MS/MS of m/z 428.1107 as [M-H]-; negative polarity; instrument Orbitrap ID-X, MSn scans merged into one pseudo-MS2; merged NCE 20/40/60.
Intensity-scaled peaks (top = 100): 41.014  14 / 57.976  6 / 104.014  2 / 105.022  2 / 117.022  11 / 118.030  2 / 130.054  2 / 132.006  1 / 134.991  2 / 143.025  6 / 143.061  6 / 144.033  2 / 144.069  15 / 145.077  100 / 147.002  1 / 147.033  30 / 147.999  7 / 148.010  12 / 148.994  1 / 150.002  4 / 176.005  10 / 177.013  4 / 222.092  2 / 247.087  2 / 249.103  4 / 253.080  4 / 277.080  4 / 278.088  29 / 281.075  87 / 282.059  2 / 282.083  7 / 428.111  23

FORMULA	C21H23N3O3S2
SMILES	Cc1ccc(Nc2nc(-c3ccc(S(=O)(=O)N4CCOCC4)cc3)cs2)cc1C
NAME	N-(3,4-dimethylphenyl)-4-[4-(4-morpholinylsulfonyl)phenyl]-1,3-thiazol-2-amine
